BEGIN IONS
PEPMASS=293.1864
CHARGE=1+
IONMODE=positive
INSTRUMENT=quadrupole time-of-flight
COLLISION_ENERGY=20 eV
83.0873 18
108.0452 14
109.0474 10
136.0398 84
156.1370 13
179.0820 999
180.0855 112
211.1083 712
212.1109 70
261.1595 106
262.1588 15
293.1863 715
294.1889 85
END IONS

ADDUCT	[M+H]+
FORMULA	C16H24N2O3
SMILES	COCCN(C(=O)c1cc(C)nc(O)c1)C1CCC(C)C1
NAME	2-hydroxy-N-(2-methoxyethyl)-6-methyl-N-(3-methylcyclopentyl)pyridine-4-carboxamide
